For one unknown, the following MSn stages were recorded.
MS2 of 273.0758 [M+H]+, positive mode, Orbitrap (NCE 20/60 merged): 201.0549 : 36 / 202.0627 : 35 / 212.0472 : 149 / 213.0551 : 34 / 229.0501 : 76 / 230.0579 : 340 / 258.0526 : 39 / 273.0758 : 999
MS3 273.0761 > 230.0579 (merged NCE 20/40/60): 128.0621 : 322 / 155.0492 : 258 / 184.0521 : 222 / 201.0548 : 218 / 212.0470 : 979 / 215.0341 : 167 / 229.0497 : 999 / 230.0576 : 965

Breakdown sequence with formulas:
C15H13O5+ -(C2H3O)-> C13H10O4+
Question: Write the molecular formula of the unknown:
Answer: C15H12O5
Question: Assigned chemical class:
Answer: Benzopyrans / 1-benzopyrans
Question: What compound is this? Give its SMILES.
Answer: COc1cc(O)c2c(=O)c3c(C)cc(O)cc3oc2c1
Question: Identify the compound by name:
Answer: Griseoxanthone C
Question: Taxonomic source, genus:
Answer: Penicillium
